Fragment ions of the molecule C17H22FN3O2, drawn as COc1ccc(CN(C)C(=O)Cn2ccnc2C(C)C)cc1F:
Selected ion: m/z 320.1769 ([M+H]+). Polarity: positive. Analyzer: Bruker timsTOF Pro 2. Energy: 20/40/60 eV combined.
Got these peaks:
strong (>30%): 320.177 [C17H23FN3O2+] 139.056 [C8H8FO+]
medium (5-30%): 109.077 96.069 [C5H8N2+] 77.039 [C6H5+]
weak (<5%): 210.093 [C11H13FNO2+] 180.114 151.087 123.092 111.093 [C6H11N2+] 109.045 [C7H6F+] 105.034 96.038 [C6H5F+] 95.061
Ion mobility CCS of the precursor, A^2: 175.3
